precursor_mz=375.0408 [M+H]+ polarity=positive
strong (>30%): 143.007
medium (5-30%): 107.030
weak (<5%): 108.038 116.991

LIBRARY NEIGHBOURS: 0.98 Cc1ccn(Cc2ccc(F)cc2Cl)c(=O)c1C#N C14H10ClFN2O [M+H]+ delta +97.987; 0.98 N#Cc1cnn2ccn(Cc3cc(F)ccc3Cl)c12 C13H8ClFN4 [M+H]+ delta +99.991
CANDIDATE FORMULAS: C15H16ClFN2O2S2 (+2.5 ppm), C8H18F3N2O5PS2 (-3.1 ppm), C23H6F4O (-5.2 ppm), C18H12FO6P (-5.4 ppm), C13H7ClF4N6O (+7.8 ppm); 195 CHNOPSFCl formulas within 10 ppm
FORMULA: C15H16ClFN2O2S2
FRAGMENTS: 108.038 C7H5F+, 107.030 C7H4F+
SMILES: S(=O)(=O)(Cc1ccc(Cl)c(F)c1)N1CCCCC1c1nccs1
NAME: 1-[(4-chloro-3-fluorophenyl)methanesulfonyl]-2-(1,3-thiazol-2-yl)piperidine
INSTRUMENT: Bruker timsTOF Pro 2
COLLISION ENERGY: 60 eV
CCS: 176.6
